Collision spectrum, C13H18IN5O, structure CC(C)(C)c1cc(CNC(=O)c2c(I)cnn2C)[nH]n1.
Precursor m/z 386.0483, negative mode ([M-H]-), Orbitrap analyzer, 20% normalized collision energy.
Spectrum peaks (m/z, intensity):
# minor (up to 5%)
150.1025 [C8H12N3-], 123.0917 [C7H11N2-]
# intermediate (5 to 30%)
386.0461 [C13H17IN5O-], 206.9408 [C4H4IN2-], 178.0972 [C9H12N3O-]
# dominant (over 30%)
249.9464 [C5H5IN3O-], 41.9979 [CNO-]
